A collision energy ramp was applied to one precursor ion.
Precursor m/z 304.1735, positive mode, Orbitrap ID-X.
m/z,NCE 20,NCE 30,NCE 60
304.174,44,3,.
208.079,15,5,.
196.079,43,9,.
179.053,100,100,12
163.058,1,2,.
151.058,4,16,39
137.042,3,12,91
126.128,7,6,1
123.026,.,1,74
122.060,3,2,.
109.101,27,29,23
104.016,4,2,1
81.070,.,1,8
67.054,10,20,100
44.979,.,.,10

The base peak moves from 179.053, C10H11OS+, at the lowest energy to 67.054, C5H7+, at the highest.
adduct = [M+H]+
fragments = 208.079 C11H14NOS+; 196.079 C10H14NOS+; 179.053 C10H11OS+; 151.058 C9H11S+; 137.042 C8H9S+; 123.026 C7H7S+; 109.101 C8H13+; 67.054 C5H7+
formula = C18H25NOS
name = N-[2-(1-cyclohexen-1-yl)ethyl]-3-[(4-methylphenyl)sulfanyl]propanamide
smiles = C1=C(CCNC(=O)CCSc2ccc(C)cc2)CCCC1
